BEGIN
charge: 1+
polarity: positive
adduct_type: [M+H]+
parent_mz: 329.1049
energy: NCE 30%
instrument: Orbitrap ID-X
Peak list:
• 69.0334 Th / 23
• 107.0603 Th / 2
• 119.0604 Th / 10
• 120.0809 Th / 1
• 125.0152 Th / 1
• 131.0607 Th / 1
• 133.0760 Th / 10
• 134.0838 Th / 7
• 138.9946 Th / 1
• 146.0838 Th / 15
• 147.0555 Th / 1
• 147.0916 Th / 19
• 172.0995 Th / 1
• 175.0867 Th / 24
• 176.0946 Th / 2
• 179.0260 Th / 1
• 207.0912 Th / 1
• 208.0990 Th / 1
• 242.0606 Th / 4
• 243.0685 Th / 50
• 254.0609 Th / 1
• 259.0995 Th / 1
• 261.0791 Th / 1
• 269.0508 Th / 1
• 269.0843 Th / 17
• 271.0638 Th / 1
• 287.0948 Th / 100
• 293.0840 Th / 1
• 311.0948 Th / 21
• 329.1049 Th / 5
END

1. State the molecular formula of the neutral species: C18H17ClN2O2
2. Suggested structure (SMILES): CC1CC(=O)Nc2ccccc2N1C(=O)Cc1ccc(Cl)cc1
